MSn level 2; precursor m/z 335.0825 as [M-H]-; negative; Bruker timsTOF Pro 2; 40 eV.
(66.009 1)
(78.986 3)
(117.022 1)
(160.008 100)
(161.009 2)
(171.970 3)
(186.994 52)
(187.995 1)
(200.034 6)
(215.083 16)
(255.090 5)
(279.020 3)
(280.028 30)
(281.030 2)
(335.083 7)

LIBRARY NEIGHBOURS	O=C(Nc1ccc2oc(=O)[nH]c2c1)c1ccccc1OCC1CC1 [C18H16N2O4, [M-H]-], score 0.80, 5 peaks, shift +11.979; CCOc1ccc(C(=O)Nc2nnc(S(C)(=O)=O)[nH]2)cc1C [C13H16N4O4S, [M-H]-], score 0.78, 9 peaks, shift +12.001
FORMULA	C14H16N4O4S
SMILES	CS(=O)(=O)c1nnc(NC(=O)c2ccc(OCC3CC3)cc2)[nH]1
NAME	4-(cyclopropylmethoxy)-N-(5-methanesulfonyl-4H-1,2,4-triazol-3-yl)benzamide
